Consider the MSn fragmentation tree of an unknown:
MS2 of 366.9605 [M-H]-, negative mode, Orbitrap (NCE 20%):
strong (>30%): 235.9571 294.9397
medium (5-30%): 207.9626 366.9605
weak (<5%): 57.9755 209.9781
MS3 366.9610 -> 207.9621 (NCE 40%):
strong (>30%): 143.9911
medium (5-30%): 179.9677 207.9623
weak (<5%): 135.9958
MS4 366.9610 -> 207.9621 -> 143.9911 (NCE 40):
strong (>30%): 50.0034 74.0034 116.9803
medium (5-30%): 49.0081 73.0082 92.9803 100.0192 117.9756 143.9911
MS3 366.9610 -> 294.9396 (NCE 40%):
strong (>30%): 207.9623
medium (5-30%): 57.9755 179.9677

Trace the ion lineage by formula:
C14H8ClN2O4S2- -(C3H4O2)-> C11H4ClN2O2S2-
Formula: C14H9ClN2O4S2. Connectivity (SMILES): O=C(O)CCn1c(O)c(C2=c3cc(Cl)ccc3=NC2=O)sc1=S.
